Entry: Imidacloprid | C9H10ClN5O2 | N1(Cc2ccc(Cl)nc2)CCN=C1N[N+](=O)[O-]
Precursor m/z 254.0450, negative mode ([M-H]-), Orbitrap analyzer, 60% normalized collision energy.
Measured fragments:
MZ: 41.998 45.993 85.999
Height: 14 100 18
label: - [NO2-] [CN3O2-]
